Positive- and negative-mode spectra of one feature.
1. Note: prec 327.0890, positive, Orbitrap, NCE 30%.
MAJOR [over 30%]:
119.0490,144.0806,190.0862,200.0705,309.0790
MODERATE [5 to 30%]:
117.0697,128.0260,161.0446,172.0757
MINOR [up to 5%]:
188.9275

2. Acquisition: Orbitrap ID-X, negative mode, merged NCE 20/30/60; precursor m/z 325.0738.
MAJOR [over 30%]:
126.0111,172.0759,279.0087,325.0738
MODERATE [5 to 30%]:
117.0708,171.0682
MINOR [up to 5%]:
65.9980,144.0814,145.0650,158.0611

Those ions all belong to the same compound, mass 326.0817 from 327.0890 as [M+H]+, 326.0811 from 325.0738 as [M-H]-.
Which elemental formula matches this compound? C18H15ClN2O2
Peak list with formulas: from the [M+H]+ precursor, 309.0790 C18H14ClN2O+, 200.0705 C12H10NO2+, 144.0806 C10H10N+, 128.0260 C6H7ClN+, 119.0490 C8H7O+
Proposed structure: Cc1ccc(-c2cc(CC(=O)Nc3ccc(Cl)cc3)no2)cc1
